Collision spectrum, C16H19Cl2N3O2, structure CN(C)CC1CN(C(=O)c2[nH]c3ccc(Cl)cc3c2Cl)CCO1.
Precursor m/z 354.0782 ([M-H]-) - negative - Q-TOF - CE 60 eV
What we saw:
HIGH, over 30%:
183.973 [C8H4Cl2N-]
MID, 5 to 30%:
147.995 [C8H3ClN-], 182.965 [C8H3Cl2N-]
LOW, up to 5%:
196.981, 229.019
